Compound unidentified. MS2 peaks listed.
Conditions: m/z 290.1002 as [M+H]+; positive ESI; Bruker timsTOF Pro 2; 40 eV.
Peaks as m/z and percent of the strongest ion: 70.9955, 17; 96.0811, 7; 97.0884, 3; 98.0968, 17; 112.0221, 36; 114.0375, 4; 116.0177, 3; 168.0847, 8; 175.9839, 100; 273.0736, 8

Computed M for [M+H]+: 290.1002 - 1.0073 = 289.0929
Searched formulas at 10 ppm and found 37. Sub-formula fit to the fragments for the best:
C9H13F2N7S +2.8 ppm, 97%
C11H19N3O2S2 +3.6 ppm, 97%
C8H15ClF3N5O +4.2 ppm, 65%
Both C11H19N3O2S2 and C9H13F2N7S annotate the same product ions, yet the formula is C11H19N3O2S2 (+3.6 ppm, RDBE 4).
Fragment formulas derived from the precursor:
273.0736 C11H17N2O2S2+, loss of ammonia (H3N)
175.9839 C5H6NO2S2+, loss of C6H14N2
114.0375 C5H8NS+, loss of C6H12N2O2S
112.0221 C5H6NS+, loss of C6H14N2O2S
98.0968 C6H12N+, loss of C5H8N2O2S2
96.0811 C6H10N+, loss of C5H10N2O2S2
It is 1-{1-[(2,4-dimethyl-1,3-thiazol-5-yl)sulfonyl]piperidin-4-yl}methanamine, C11H19N3O2S2; SMILES string O=S(=O)(c1sc(C)nc1C)N1CCC(CN)CC1.
